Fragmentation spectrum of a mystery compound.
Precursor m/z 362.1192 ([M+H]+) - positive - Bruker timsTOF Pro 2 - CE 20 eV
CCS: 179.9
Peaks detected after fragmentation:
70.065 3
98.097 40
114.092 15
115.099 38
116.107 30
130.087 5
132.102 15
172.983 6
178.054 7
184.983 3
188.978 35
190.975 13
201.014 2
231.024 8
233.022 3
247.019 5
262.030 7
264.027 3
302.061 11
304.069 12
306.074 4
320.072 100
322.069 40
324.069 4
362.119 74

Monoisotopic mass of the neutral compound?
361.1115
Annotated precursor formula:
C16H25ClNO4S+
What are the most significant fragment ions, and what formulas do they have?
320.072 C13H19ClNO4S+, 302.061 C13H17ClNO3S+, 231.024 C10H12ClO2S+, 188.978 C7H6ClO2S+, 116.107 C6H14NO+, 115.099 C6H13NO+, 114.092 C6H12NO+, 98.097 C6H12N+
Assignment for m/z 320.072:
C13H19ClNO4S+
What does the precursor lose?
C3H6 (propene) to 320.072
Molecular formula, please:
C16H24ClNO4S
Unsaturation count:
5
What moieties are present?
sulfonamide; benzene ring; morpholine; aryl chloride
Any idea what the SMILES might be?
CCCOc1cc(C)c(Cl)cc1S(=O)(=O)N1CC(C)OC(C)C1
